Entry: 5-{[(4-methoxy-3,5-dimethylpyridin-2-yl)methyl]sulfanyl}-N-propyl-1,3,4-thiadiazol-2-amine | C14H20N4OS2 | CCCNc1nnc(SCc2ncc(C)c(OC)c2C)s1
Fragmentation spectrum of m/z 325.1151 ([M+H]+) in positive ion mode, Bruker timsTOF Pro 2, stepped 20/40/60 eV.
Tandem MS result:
SHORT, ≤ 5 %:
77.040; 91.055 [C7H7+]; 93.071; 121.089 [C8H11N+]; 148.076 [C9H10NO+]; 151.099; 292.136
MEDIUM, 5–30 %:
120.081 [C8H10N+]; 136.076 [C8H10NO+]; 144.060 [C5H10N3S+]; 150.092 [C9H12NO+]; 166.033 [C8H8NOS+]; 325.116 [C14H21N4OS2+]
TALL, > 30 %:
182.064 [C9H12NOS+]
